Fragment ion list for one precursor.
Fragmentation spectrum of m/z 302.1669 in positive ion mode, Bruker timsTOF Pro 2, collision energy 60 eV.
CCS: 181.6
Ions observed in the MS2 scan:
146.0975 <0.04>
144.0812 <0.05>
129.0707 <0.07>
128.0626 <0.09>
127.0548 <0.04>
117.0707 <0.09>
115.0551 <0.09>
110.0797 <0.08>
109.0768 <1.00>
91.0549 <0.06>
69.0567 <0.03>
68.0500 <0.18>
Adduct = [M+H]+
Formula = C17H20FN3O
Smiles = Cc1n[nH]c(C)c1CC(=O)N1CCC(F)(c2ccccc2)C1
